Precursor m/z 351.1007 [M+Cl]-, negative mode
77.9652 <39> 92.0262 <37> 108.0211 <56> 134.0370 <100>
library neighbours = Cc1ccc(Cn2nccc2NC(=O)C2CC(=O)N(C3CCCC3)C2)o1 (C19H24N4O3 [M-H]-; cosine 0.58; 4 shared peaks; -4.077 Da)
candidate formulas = C10H22ClFN4O4 (-0.2 ppm), C18H20O5 (+0.7 ppm), C19H16N4O (-3.5 ppm), C11H18ClFN8 (-4.4 ppm); 23 CHNOPSFCl formulas within 5 ppm
formula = C18H20O5
fragments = 134.0370 C8H6O2-, 92.0262 C6H4O-
class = Chalcones and dihydrochalcones
name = Loureirin B
smiles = COc1cc(OC)c(CCC(=O)c2ccc(O)cc2)c(OC)c1
reported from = Garcinia dulcis
instrument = Orbitrap ID-X
collision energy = NCE 60%
